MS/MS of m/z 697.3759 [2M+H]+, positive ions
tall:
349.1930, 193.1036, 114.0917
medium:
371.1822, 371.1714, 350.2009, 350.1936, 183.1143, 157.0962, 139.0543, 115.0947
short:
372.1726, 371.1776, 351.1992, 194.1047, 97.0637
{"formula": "C19H25FN2O3", "rdbe": "8", "smiles": "C(C)(NC(=O)NC1CC2CCC1O2)c1ccc(OCC2CC2)c(F)c1", "instrument": "Bruker timsTOF Pro 2", "collision_energy": "40 eV", "ccs": "262.9"}
